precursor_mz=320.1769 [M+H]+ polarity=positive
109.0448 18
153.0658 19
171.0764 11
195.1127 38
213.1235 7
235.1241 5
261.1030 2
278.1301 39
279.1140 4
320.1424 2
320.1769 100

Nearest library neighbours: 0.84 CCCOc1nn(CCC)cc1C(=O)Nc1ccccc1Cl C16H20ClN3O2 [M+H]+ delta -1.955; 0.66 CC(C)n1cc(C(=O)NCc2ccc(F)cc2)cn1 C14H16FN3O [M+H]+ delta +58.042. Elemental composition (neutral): C17H22FN3O2. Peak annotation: 278.1301 C14H17FN3O2+, 195.1127 C10H15N2O2+, 153.0658 C7H9N2O2+. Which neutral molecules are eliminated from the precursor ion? C3H6 (propene) to 278.1301. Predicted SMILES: n1(CCC)cc(C(=O)NCc2ccc(F)cc2)c(OCCC)n1. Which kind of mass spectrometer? Orbitrap ID-X. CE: NCE 20.
